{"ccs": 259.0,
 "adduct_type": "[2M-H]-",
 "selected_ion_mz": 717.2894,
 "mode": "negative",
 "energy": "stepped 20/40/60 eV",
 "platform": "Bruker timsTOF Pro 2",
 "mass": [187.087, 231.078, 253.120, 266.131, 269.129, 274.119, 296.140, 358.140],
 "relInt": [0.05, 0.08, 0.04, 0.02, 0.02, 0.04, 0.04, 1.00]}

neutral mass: 359.1481
formula: C18H21N3O5
fragments: 358.140 C18H20N3O5-; 296.140 C17H18N3O2-; 274.119 C14H16N3O3-; 187.087 C11H11N2O-
groups: carboxylic acid; amide; benzene ring; morpholine
smiles: CC(C)c1noc(-c2ccccc2C(=O)N2CCOC(CC(=O)O)C2)n1
name: 2-(4-{2-[3-(propan-2-yl)-1,2,4-oxadiazol-5-yl]benzoyl}morpholin-2-yl)acetic acid
